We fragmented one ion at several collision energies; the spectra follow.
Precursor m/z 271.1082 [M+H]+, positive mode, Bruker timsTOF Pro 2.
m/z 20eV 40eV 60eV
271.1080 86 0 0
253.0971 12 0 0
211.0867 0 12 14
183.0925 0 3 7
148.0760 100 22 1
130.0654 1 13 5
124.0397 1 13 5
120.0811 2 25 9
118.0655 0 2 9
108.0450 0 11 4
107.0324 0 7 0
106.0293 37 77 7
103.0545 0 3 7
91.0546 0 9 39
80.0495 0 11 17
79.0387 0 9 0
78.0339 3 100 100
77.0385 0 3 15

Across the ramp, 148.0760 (C9H10NO+) is the base peak at the low end and 78.0339 (C5H4N+) at the high end.
Formula: C15H14N2O3
Smiles: C(=O)(O)c1cc(C)ccc1N(C)C(=O)c1cccnc1
